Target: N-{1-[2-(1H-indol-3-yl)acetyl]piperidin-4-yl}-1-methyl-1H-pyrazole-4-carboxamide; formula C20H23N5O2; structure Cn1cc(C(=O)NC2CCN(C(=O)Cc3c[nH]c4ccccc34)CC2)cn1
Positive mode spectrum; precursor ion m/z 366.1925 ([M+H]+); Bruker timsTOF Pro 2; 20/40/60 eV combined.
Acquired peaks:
up to 5%	103.0548
5 to 30%	209.1402; 238.0972; 266.0927; 84.0814
over 30%	109.0401; 130.0656; 366.1929
CCS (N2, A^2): 192.7
